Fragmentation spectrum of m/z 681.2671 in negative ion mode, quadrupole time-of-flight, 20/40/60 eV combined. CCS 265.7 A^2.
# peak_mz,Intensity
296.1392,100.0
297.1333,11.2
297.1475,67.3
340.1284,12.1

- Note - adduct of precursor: [2M-H]-
- Anyone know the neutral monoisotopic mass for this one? 341.1376
- Anyone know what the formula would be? C18H19N3O4
- Annotate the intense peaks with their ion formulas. 340.1284 C18H18N3O4-; 296.1392 C17H18N3O2-
- Inferred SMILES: COc1cccc(C(NC(=O)C2CCc3ncncc3C2)C(=O)O)c1
